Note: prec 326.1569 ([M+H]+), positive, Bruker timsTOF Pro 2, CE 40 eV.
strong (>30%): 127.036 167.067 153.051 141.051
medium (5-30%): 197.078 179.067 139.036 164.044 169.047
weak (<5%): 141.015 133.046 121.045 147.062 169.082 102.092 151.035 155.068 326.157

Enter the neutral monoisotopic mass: 325.1489. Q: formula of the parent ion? C17H22F2NO3+. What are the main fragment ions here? 197.078 C11H11F2O+, 167.067 C10H9F2+, 153.051 C9H7F2+, 141.051 C8H7F2+, 127.036 C7H5F2+. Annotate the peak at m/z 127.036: C7H5F2+. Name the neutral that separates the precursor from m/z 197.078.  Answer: C6H11NO2. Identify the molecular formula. C17H21F2NO3. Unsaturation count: 7. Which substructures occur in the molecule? amide, benzene ring, morpholine, aryl fluoride. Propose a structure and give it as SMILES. CC1CN(C(=O)C2(c3ccc(F)cc3F)CCOCC2)CCO1.
